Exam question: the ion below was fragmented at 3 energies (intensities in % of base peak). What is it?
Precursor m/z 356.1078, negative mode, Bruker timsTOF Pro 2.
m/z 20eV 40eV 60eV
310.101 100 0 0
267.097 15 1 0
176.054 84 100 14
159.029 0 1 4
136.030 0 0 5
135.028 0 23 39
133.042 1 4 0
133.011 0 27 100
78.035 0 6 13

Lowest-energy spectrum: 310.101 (C17H16N3OS-) on top. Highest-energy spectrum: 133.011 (C8H5S-) on top.
- What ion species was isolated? [M+HCOO]-
- Note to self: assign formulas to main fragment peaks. 310.101 C17H16N3OS-; 176.054 C10H10NS-; 135.028 C8H7S-; 133.011 C8H5S-; 78.035 C5H4N-
- Molecular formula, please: C17H17N3OS
- Elucidated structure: CC(NC(=O)NCc1ccncc1)c1csc2ccccc12
- So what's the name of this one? 3-[1-(1-benzothiophen-3-yl)ethyl]-1-[(pyridin-4-yl)methyl]urea
